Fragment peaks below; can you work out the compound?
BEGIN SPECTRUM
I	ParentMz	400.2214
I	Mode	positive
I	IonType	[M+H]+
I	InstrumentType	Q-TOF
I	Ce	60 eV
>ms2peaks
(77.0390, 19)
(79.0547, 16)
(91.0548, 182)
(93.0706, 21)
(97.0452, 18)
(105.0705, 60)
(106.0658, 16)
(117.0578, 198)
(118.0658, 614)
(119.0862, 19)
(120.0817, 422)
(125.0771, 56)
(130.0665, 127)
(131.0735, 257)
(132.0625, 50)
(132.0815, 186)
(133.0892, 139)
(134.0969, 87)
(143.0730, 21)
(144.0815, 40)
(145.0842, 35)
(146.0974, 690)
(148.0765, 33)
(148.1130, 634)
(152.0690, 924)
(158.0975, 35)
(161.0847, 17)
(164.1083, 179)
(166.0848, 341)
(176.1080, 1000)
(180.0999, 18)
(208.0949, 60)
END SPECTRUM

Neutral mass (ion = [M+H]+): 400.2214 - 1.0073 = 399.2141 Da.
Formula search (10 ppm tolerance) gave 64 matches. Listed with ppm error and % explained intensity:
C15H26FN9O3 -0.4 ppm, 100%
C16H30N7O3P -1.6 ppm, 100%
C20H28F3N3O2 +1.9 ppm, 100%
C18H25N9O2 +2.5 ppm, 100%
Candidates C20H28F3N3O2 and C18H25N9O2 explain the spectrum equally; C20H28F3N3O2 is correct (+1.9 ppm, RDBE 7).
Fragment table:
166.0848 C7H11F3N+, loss of C13H18N2O2
152.0690 C6H9F3N+, loss of C14H20N2O2
131.0735 C9H9N+, loss of C11H20F3N2O2
117.0578 C8H7N+, loss of C12H22F3N2O2
91.0548 C7H7+, loss of C13H22F3N3O2; benzyl/tropylium
Fragment-to-structure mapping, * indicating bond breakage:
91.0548 *Cc1ccccc1*
Correct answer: CC1(C)CN(C(=O)NCc2ccccc2N2CCOCC2)CCC1C(F)(F)F with formula C20H28F3N3O2
